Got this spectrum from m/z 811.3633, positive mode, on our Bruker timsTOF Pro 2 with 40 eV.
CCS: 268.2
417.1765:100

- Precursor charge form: [2M+Na]+
- Empirical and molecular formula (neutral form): C21H25F3N2O2
- IHD? 9
